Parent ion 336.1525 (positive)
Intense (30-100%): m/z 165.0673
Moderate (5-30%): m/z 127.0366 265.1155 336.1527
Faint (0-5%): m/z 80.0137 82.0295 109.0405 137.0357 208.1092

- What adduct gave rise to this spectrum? [M+H]+
- Give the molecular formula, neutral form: C17H19F2N3O2
- Compound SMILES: CCN(Cc1c(F)cccc1F)C(=O)c1nn2c(c1C)OCCC2
- Name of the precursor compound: N-[(2,6-difluorophenyl)methyl]-N-ethyl-3-methyl-5H,6H,7H-pyrazolo[3,2-b][1,3]oxazine-2-carboxamide
- MS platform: Bruker timsTOF Pro 2
- Collision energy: 20/40/60 eV combined
- Collision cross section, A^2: 173.2
